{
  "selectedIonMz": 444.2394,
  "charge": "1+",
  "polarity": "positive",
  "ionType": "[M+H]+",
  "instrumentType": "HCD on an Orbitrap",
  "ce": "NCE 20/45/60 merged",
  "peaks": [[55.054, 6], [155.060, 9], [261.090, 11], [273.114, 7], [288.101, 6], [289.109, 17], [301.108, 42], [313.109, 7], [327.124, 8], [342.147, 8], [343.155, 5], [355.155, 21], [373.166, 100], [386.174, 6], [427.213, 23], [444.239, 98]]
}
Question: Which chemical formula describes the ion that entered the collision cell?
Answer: C26H30N5O2+
Question: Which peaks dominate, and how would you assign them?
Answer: 427.213 C26H27N4O2+; 373.166 C22H21N4O2+; 355.155 C22H19N4O+; 301.108 C18H13N4O+; 289.109 C17H13N4O+
Question: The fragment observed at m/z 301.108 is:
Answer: C18H13N4O+
Question: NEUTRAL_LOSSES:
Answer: H3N (ammonia) to 427.213
Question: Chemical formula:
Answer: C26H29N5O2
Question: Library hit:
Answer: Crenolanib
Question: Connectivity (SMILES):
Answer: CC1(COc2ccc3c(c2)ncn3-c2ccc3cccc(N4CCC(N)CC4)c3n2)COC1
